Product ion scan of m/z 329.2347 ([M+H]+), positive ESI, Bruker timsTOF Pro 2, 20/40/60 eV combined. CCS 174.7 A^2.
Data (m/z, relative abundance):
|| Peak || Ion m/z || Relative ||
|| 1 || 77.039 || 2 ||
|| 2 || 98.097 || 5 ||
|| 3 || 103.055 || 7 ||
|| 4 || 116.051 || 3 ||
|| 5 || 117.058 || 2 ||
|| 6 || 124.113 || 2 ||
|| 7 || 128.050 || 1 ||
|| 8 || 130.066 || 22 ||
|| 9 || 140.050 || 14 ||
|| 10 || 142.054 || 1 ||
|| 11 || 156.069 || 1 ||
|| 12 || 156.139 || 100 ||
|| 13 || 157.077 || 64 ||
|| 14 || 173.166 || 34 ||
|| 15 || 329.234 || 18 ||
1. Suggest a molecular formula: C19H28N4O
2. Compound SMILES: COCCN1CCC(CNCc2c[nH]nc2-c2ccccc2)CC1
3. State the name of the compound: {[1-(2-methoxyethyl)piperidin-4-yl]methyl}[(3-phenyl-1H-pyrazol-4-yl)methyl]amine
